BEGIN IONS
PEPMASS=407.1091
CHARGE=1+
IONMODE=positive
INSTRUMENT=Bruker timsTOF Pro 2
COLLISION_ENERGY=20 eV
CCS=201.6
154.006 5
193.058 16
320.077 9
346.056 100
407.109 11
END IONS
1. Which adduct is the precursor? [M+H]+
2. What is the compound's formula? C19H17ClF2N4O2
3. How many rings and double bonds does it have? 12
4. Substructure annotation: amide; alcohol; aniline nitrogen; benzene ring; pyrazole; aryl fluoride; aryl chloride
5. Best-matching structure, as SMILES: O=C(NCCO)c1ccc(NCc2ccn(-c3ccc(F)cc3F)n2)cc1Cl
